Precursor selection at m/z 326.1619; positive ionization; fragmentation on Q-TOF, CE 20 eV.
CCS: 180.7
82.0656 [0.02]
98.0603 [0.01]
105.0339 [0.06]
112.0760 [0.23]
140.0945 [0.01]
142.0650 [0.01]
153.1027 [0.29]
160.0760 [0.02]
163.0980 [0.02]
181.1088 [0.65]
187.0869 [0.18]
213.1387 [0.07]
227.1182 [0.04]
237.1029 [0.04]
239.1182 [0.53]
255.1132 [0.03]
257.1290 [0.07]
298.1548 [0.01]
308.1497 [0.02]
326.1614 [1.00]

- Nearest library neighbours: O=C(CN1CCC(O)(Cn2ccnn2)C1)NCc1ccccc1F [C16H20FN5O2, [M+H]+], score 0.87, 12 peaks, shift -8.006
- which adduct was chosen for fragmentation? [M+H]+
- Neutral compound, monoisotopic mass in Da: 325.1539
- Assigned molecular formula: C17H19N5O2
- From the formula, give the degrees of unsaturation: 11
- Notes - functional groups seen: alcohol; tertiary amine; benzene ring; pyrrolidine
- Which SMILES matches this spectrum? OC1(Cn2ccnn2)CCN(Cc2cc(-c3ccccc3)on2)C1
